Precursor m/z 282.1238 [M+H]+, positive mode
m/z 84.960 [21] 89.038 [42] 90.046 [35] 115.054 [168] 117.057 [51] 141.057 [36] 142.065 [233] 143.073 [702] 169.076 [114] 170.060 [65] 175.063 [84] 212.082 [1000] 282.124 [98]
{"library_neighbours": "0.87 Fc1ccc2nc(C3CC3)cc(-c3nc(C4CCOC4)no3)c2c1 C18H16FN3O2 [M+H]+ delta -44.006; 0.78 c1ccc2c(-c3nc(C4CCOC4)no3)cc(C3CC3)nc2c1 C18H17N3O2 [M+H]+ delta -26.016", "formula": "C16H15N3O2", "precursor_ion": "C16H16N3O2+", "smiles": "Cc1ccnc2ccc(-c3nc(C4CCCO4)no3)cc12", "instrument": "Orbitrap ID-X, MSn scans merged into one pseudo-MS2", "collision_energy": "merged NCE 20/30/40/60"}
